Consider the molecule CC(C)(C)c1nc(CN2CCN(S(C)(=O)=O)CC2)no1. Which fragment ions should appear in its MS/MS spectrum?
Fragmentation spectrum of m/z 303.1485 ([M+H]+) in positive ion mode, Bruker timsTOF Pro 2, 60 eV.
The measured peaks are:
BIG PEAKS, above 30% of base peak: [70.0655 [C4H8N+]	83.0607 [C4H7N2+]	97.0768 [C5H9N2+]]
MID-SIZE PEAKS, 5-30%: [68.0498 [C4H6N+]	69.0448	82.0533 [C4H6N2+]	96.0690 [C5H8N2+]	99.0920 [C5H11N2+]	177.0704 [C6H13N2O2S+]]
SMALL PEAKS, below 5%: [80.0501 [C5H6N+]	109.0448 [C2H9N2OS+]	110.0490 [C5H6N2O+]]
CCS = 172.9
